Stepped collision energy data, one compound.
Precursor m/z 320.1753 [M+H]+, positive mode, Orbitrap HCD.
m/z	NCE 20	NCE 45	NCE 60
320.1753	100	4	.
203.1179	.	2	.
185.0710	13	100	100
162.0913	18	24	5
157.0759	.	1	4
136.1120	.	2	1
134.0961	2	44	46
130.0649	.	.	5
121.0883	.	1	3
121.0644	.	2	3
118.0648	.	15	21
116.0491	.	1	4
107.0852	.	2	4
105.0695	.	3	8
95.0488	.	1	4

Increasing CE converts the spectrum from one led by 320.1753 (C20H22N3O+) to one led by 185.0710 (C11H9N2O+).
What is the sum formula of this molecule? C20H21N3O
Translate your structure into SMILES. Cc1ccc(N(C)C(=O)c2cnn(-c3ccccc3)c2C)c(C)c1
